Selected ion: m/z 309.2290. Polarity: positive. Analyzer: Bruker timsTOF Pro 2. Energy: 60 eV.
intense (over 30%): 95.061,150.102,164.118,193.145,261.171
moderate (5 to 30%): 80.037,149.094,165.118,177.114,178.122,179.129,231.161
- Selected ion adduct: [M+H]+
- Mass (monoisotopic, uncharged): 308.2212
- The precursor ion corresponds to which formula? C16H29N4O2+
- The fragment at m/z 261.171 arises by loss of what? C2H8O
- Formula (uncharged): C16H28N4O2
- What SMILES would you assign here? COC1(CO)CCN(c2cc(C(C)C)nc(N(C)C)n2)CC1
